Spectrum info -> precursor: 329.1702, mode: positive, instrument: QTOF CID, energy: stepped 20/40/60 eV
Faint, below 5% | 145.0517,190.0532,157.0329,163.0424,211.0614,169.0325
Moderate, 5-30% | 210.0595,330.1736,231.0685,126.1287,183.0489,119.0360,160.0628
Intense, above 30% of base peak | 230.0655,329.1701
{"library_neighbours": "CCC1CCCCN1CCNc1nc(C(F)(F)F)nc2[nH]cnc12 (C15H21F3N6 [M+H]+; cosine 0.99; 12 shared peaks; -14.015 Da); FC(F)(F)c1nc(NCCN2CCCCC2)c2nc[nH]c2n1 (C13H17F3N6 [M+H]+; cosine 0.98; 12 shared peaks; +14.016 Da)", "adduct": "[M+H]+", "formula": "C14H19F3N6", "fragments": "230.0655 C8H7F3N5+, 210.0595 C8H6F2N5+, 126.1287 C8H16N+", "smiles": "FC(F)(F)c1nc(NCCN2CCCCCC2)c2nc[nH]c2n1"}
